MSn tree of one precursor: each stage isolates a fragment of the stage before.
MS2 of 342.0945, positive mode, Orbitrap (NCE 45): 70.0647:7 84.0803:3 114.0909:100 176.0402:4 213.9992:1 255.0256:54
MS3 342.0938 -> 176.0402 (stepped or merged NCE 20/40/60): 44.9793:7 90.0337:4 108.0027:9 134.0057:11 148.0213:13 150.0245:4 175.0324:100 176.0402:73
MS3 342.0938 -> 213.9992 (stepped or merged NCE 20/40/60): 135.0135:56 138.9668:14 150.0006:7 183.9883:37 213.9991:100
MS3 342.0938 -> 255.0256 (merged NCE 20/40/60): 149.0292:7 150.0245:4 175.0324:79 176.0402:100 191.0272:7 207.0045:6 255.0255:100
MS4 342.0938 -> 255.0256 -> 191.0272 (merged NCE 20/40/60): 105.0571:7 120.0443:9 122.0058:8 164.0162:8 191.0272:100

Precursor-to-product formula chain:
C14H20N3O3S2+ -(C5H12NO3S)-> C9H8N2S+
C14H20N3O3S2+ -(C6H12N2O)-> C8H8NO2S2+
C14H20N3O3S2+ -(C4H9NO)-> C10H11N2O2S2+
Adduct: [M+H]+
Formula: C14H19N3O3S2
Smiles: CS(=O)(=O)c1cccc2sc(NCCN3CCOCC3)nc12
